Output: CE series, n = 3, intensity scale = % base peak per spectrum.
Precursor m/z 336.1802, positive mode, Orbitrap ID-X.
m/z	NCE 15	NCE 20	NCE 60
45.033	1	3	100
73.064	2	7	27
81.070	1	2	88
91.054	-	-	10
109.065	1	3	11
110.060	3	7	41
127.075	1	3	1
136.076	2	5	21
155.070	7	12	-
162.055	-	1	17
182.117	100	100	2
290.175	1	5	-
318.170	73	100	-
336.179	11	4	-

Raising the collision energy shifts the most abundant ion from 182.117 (C10H16NO2+) to 45.033 (C2H5O+).
Question: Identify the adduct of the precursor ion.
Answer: [M+H]+
Question: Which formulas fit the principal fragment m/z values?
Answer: 318.170 C18H24NO4+; 182.117 C10H16NO2+; 162.055 C9H8NO2+; 155.070 C8H11O3+; 136.076 C8H10NO+; 110.060 C6H8NO+; 109.065 C7H9O+; 91.054 C7H7+
Question: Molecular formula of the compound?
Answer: C18H25NO5
Question: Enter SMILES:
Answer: CCOCCOc1cccc(NC(=O)C2CCCCC2C(=O)O)c1
Question: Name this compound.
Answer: 2-{[3-(2-ethoxyethoxy)anilino]carbonyl}cyclohexanecarboxylic acid
